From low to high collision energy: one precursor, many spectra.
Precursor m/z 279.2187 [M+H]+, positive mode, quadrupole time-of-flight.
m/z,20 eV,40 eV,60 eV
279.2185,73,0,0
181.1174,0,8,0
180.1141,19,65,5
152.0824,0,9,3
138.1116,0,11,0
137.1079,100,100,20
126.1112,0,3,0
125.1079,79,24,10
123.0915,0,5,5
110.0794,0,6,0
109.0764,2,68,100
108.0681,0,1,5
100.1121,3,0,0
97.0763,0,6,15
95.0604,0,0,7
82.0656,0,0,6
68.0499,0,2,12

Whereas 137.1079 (C8H13N2+) is the most intense fragment under gentle conditions, 109.0764 (C6H9N2+) prevails under harsh ones.
{"formula": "C15H26N4O", "smiles": "CCn1nc(C)c(CNC(=O)NC2(C(C)C)CC2)c1C"}
